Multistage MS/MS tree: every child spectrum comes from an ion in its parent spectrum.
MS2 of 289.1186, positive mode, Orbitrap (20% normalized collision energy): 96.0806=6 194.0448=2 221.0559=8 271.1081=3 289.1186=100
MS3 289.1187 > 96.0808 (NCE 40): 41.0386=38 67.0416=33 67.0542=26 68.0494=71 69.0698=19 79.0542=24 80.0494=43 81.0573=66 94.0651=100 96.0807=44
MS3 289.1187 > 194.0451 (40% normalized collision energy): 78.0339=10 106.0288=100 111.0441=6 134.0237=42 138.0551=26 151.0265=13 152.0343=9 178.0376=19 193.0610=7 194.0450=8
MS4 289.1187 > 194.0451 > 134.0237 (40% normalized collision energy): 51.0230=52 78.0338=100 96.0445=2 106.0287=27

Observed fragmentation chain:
C15H17N2O4+ -(C9H7NO4)-> C6H10N+
C15H17N2O4+ -(C6H9N)-> C9H8NO4+ -(C2H4O2)-> C7H4NO2+
ADDUCT: [M+H]+
FORMULA: C15H16N2O4
CLASS: 1,4-benzodiazepines
SMILES: CC=C1CC2C(=O)Nc3cc(O)c(OC)cc3C(=O)N2C1
NAME: Oxotomaymycin
